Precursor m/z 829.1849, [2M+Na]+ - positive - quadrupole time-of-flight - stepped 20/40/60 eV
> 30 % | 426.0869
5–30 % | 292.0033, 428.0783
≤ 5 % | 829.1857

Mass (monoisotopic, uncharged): 403.0967
Identify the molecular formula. C19H19Cl2N5O
